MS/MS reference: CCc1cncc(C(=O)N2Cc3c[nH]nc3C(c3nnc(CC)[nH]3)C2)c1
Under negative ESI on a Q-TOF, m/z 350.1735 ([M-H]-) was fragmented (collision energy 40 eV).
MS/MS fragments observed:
strong (>30%): 188.094 [C9H10N5-]
medium (5-30%): 105.045 [C6H5N2-] 135.068 [C6H7N4-] 200.093 [C10H10N5-]
weak (<5%): 161.084 [C8H9N4-]
CCS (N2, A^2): 195.4
